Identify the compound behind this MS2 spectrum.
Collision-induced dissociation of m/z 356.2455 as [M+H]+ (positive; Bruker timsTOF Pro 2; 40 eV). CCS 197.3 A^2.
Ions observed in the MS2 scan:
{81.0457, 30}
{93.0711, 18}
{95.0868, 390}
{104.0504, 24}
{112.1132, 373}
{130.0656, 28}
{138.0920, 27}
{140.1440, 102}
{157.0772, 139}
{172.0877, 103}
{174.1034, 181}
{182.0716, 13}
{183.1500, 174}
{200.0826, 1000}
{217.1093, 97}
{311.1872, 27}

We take [M+H]+, so the intact neutral weighs 356.2455 - 1.0073 = 355.2382 Da.
Searched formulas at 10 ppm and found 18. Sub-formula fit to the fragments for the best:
C18H34N3O2P -1.8 ppm, 46%
C12H31ClFN9 +2.0 ppm, 66%
C20H29N5O +2.9 ppm, 100%
C15H29F4N5 +6.5 ppm, 79%
Best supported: C20H29N5O, mass error +2.9 ppm, RDBE 9.
Interpreting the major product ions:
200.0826 C11H10N3O+, loss of C9H20N2
183.1500 C10H19N2O+, loss of C10H11N3
174.1034 C10H12N3+, loss of C10H18N2O
112.1132 C7H14N+, loss of C13H16N4O
95.0868 C7H11+, loss of C13H19N5O
Give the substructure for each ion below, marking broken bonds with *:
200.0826 *C(=O)Nc1cn(-c2ccccc2)nc1C
183.1500 *C(=O)NC1CCC(CN(C)C)CC1
174.1034 *Nc1cn(-c2ccccc2)nc1C
95.0868 *CC1CCC(*)CC1
The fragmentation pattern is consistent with Cc1nn(-c2ccccc2)cc1NC(=O)NC1CCC(CN(C)C)CC1, formula C20H29N5O.
